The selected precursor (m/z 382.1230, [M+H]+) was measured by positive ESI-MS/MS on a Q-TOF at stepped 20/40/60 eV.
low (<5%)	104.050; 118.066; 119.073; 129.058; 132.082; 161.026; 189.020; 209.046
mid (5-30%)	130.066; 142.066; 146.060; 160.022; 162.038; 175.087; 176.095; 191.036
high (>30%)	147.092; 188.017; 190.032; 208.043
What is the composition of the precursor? C20H20N3O3S+
Which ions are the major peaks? 208.043 C10H10NO2S+, 190.032 C10H8NOS+, 188.017 C10H6NOS+, 175.087 C10H11N2O+, 147.092 C9H11N2+
Suggest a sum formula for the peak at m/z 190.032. C10H8NOS+
Anyone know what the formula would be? C20H19N3O3S
Contained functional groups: lactam; sulfonamide; benzene ring; pyridine; piperazine
Candidate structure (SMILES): Cc1ccc2cccnc2c1S(=O)(=O)N1CCNC(=O)C1c1ccccc1
